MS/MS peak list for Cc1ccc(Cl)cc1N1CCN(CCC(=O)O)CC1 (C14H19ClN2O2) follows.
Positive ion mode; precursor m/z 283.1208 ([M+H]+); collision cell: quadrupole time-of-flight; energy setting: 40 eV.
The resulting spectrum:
Mass         height       assignment
======================================
223.101      39           C12H16ClN2+
208.077      75
180.058      100          C10H11ClN+
168.058      47           C9H11ClN+
152.027      19           C8H7ClN+
145.089      37           C10H11N+
144.081      22           C10H10N+
133.089      23           C9H11N+
Ion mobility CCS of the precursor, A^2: 168.0
